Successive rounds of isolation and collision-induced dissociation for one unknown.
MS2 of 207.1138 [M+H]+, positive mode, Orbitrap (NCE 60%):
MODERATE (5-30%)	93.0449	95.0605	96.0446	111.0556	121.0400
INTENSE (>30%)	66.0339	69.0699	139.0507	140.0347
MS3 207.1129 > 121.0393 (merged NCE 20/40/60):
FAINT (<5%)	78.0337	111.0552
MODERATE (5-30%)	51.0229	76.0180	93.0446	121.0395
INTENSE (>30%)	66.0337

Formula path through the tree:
C11H15N2O2+ -(C5H10O)-> C6H5N2O+
- Elemental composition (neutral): C11H14N2O2
- Inferred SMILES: O=C(O)c1ccnc(NC2CCCC2)c1
- Identity: 2-(CYCLOPENTYLAMINO)ISONICOTINIC ACID
